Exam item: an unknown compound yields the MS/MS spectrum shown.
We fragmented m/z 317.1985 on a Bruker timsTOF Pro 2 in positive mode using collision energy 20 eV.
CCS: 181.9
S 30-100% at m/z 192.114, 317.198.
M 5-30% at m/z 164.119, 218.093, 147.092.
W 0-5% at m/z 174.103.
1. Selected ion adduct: [M+H-CH3OH]+
2. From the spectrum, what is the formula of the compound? C18H28N4O3
3. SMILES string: COC1CC(CO)N(CCC(=O)N2CCN(c3ccccn3)CC2)C1
